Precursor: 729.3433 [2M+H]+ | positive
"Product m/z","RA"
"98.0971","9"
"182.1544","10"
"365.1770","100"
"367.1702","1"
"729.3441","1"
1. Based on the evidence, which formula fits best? C16H24N6O2S
2. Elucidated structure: Cc1nn2c(SCC3CCN(C(=O)C(C)(C)C)CC3)nnc2nc1O
3. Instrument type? Bruker timsTOF Pro 2
4. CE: 20/40/60 eV combined
5. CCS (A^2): 255.2
